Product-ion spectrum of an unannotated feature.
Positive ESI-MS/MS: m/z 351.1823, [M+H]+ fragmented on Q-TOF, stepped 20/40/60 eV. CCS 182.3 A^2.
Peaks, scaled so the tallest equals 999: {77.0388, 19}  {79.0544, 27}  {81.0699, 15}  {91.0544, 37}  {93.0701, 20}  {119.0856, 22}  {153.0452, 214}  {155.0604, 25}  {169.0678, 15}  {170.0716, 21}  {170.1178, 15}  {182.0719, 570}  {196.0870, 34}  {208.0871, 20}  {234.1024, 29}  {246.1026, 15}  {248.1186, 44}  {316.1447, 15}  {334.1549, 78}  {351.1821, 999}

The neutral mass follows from [M+H]+ as 351.1823 - 1.0073 = 350.1750 Da.
47 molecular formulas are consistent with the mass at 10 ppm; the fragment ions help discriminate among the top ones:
C11H24FN8O2P +1.8 ppm, 97%
C20H22N4O2 +2.1 ppm, 98%
C13H19FN10O +6.5 ppm, 95%
Fragment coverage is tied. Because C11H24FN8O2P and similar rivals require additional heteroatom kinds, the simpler C20H22N4O2 is chosen (+2.1 ppm; RDBE 12).
Breaking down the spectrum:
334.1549 C20H20N3O2+, loss of ammonia (H3N)
248.1186 C16H14N3+, loss of C4H9NO2
182.0719 C11H8N3+, loss of C9H15NO2
153.0452 C10H5N2+, loss of C10H18N2O2
91.0544 C7H7+, loss of C13H16N4O2
Putative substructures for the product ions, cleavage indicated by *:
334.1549 *C(=O)C1CCOC1C1CCN(c2cc(C#N)c3ccccc3n2)CC1
248.1186 *C(*)C1CCN(c2cc(C#N)c3ccccc3n2)CC1
153.0452 *c1cc(C#N)c2ccccc2n1
In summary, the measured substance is N#Cc1cc(N2CCC(C3OCCC3C(N)=O)CC2)nc2ccccc12, of composition C20H22N4O2.
